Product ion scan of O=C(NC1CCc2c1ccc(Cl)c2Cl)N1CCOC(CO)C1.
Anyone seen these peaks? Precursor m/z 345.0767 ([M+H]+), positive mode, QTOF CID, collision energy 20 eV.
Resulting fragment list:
100.0761;5 C5H10NO+
118.0867;100 C5H12NO2+
144.0660;24 C6H10NO3+
161.0928;27 C6H13N2O3+
184.9927;29 C9H7Cl2+
345.0774;13 C15H19Cl2N2O3+
